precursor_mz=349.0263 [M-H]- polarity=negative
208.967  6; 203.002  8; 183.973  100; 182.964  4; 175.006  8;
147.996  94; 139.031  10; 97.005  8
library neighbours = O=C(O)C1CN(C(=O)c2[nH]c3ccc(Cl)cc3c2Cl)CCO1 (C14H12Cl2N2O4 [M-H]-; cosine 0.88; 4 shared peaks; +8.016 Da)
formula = C15H12Cl2N4O2
fragments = 183.973 C8H4Cl2N-, 175.006 C9H4ClN2-, 147.996 C8H3ClN-
smiles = O=C(NCc1nc(C2CC2)no1)c1[nH]c2ccc(Cl)cc2c1Cl
instrument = Bruker timsTOF Pro 2
collision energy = 60 eV
ccs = 184.3
